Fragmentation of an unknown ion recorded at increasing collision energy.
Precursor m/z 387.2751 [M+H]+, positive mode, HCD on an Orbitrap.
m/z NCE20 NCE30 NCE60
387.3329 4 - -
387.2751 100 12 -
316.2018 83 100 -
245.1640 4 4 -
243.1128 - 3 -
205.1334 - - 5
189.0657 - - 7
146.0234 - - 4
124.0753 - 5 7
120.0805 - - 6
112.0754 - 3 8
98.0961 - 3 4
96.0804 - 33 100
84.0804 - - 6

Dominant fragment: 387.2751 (C22H35N4O2+) at low energy, 96.0804 (C6H10N+) at high energy.
Can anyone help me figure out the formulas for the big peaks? 316.2018 C18H26N3O2+, 96.0804 C6H10N+. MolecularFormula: C22H34N4O2. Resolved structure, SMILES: CCN(CC)C(=O)c1cccc(NC(=O)CN2CCCC(N3CCCC3)C2)c1.
